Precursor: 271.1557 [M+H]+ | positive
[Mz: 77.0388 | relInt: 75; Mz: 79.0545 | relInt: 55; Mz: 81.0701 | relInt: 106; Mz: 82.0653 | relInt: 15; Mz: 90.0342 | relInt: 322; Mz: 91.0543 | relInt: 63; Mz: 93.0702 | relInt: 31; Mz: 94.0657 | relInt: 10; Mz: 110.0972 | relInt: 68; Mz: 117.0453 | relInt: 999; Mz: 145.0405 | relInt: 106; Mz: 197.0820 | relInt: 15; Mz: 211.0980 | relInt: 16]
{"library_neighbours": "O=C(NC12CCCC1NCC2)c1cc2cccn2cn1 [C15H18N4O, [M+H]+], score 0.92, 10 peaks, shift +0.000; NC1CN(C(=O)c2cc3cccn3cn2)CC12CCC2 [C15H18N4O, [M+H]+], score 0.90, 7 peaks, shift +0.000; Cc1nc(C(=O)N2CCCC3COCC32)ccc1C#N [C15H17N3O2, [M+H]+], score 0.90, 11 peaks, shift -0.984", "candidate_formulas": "C15H18N4O (+1.3 ppm), C15H26S2 (+3.1 ppm), C13H23N2O2P (-4.8 ppm), C12H24F2O2S (+7.1 ppm), C11H24ClFN2O2 (-9.7 ppm); 16 CHNOPSFCl formulas within 10 ppm", "formula": "C15H18N4O", "smiles": "O=C(NC12CCCC1CNC2)c1cc2cccn2cn1", "instrument": "Bruker timsTOF Pro 2", "collision_energy": "60 eV", "ccs": "165.1"}
